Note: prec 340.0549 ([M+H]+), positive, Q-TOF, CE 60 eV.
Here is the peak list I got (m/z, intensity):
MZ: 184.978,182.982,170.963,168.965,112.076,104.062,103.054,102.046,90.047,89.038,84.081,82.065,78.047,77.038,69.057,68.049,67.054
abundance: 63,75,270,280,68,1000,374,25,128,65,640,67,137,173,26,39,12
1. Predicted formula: C15H18BrNO3
2. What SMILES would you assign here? CC1(C(=O)O)CCN(C(=O)CCc2ccccc2Br)C1
